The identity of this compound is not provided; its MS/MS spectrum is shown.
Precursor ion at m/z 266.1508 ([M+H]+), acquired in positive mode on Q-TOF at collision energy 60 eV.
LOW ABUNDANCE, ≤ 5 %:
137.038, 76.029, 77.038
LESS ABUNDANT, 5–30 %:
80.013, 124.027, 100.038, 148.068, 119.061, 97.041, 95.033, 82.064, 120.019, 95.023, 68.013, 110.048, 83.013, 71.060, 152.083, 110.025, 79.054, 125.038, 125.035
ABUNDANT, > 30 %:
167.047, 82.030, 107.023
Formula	C13H19N3O3
Smiles	COc1ncnc(OC)c1C(=O)N1CCC1C(C)C
